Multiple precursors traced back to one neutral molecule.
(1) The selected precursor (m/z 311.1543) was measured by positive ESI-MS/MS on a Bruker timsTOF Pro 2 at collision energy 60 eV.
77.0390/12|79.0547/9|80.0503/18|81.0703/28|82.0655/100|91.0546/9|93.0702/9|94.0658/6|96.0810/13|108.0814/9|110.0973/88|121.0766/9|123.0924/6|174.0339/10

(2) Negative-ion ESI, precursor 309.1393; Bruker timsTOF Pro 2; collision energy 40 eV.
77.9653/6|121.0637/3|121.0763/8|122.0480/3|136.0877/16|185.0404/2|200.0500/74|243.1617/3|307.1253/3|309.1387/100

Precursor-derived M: 310.1470 from 311.1543 as [M+H]+; 310.1466 from 309.1393 as [M-H]-.
Question: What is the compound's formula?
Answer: C14H22N4O2S
Question: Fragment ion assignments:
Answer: from the [M-H]- precursor, 200.0500 C7H10N3O2S-, 121.0763 C7H9N2-, 77.9653 NO2S-
Question: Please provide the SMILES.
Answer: Cn1nc(C2CC2)cc1S(=O)(=O)NC12CCCC1NCC2
